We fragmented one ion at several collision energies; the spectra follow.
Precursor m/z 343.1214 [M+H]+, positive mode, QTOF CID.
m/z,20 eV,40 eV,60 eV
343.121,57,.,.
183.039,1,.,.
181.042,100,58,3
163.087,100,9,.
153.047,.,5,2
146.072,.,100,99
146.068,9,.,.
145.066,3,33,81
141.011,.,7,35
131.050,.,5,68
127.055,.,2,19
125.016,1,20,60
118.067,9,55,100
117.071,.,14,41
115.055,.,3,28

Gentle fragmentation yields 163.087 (C9H11N2O+) as the main ion, while stronger fragmentation makes 118.067 (C8H8N+) the main ion.
{"fragments": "181.042 C10H10ClO+; 163.087 C9H11N2O+; 145.066 C10H9O+; 141.011 C7H6ClO+; 131.050 C9H7O+; 127.055 C10H7+; 125.016 C7H6Cl+; 118.067 C8H8N+", "formula": "C19H19ClN2O2", "smiles": "O=C(NC1CCCOc2c(Cl)cccc21)C1CCc2cccnc21"}
